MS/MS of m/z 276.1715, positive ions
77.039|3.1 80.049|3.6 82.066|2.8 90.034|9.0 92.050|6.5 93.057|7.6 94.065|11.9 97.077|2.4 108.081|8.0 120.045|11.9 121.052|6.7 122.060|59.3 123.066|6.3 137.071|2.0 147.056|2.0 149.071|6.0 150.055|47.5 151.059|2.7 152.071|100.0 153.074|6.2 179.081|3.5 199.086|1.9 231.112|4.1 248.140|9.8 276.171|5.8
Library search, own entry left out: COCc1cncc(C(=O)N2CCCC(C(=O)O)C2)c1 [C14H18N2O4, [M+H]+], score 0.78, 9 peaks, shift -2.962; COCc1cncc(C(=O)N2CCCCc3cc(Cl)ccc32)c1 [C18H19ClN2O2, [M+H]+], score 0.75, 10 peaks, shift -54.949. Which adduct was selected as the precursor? [M+H]+. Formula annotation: C15H21N3O2. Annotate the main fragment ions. 248.140 C13H18N3O2+; 152.071 C8H10NO2+; 150.055 C8H8NO2+; 122.060 C7H8NO+; 120.045 C7H6NO+; 108.081 C7H10N+; 94.065 C6H8N+; 90.034 C6H4N+. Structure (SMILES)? COCc1cncc(C(=O)N2CC(N)C3(CCC3)C2)c1. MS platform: Bruker timsTOF Pro 2. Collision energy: 40 eV. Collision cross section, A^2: 173.2.
